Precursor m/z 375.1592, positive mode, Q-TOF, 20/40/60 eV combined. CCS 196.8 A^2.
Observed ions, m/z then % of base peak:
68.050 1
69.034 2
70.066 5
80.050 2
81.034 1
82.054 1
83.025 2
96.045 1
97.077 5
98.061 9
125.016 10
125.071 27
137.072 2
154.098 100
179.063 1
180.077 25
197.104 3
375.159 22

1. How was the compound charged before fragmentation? [M+H]+
2. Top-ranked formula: C19H23ClN4O2
3. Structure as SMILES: Cc1noc(C2CCN(C(=O)NC3CCC(c4ccc(Cl)cc4)C3)C2)n1
